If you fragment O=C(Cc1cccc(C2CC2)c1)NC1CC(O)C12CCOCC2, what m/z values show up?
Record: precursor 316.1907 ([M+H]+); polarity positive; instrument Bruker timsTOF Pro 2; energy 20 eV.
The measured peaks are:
79.0545; 2 "C6H7+" | 93.0699; 4 "C7H9+" | 95.0860; 3 "C7H11+" |
96.0813; 3 "C6H10N+" | 97.0651; 3 "C6H9O+" | 105.0703; 4 "C8H9+" |
111.0810; 2 "C7H11O+" | 122.0971; 6 "C8H12N+" | 123.0809; 17 "C8H11O+" |
131.0862; 26 "C10H11+" | 140.1077; 100 "C8H14NO+" | 158.1180; 17 "C8H16NO2+" |
176.1077; 20 "C11H14NO+" | 268.1702; 3 "C18H22NO+" | 298.1807; 24 "C19H24NO2+" |
316.1919; 83 "C19H26NO3+"
